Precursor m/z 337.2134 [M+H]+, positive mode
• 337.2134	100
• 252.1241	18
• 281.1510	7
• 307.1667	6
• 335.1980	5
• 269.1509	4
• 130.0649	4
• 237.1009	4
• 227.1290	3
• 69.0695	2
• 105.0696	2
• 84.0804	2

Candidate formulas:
C15H29FN2O5 (+0.2 ppm), C19H24N6 (-0.4 ppm), C16H33O5P (-1.3 ppm), C18H34ClFS (+2.2 ppm), C16H30F2N2OS (+4.3 ppm); 13 CHNOPSFCl formulas within 5 ppm
What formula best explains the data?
C19H24N6
What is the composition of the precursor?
C19H25N6+
How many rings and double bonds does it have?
11
Compound:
N-(2,4-dimethylphenyl)-1-methyl-6-(piperidin-1-yl)-1H-pyrazolo[3,4-d]pyrimidin-4-amine
Which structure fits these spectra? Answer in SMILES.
c12cnn(C)c1nc(N1CCCCC1)nc2Nc1ccc(C)cc1C
Instrument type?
Orbitrap ID-X
Collision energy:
merged NCE 20/60
